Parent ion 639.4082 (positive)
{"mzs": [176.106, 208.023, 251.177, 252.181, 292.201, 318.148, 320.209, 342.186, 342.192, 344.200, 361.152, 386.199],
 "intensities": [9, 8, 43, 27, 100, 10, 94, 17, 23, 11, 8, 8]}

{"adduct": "[2M+H]+", "neutral_mass": "319.2008", "formula": "C16H25N5O2", "smiles": "CC1CCCN(C(=O)C2CCN(C(=O)Cn3ccnn3)CC2)C1", "name": "1-[4-(3-methylpiperidine-1-carbonyl)piperidin-1-yl]-2-(1H-1,2,3-triazol-1-yl)ethan-1-one", "instrument": "Bruker timsTOF Pro 2", "collision_energy": "40 eV", "ccs": "248.1"}
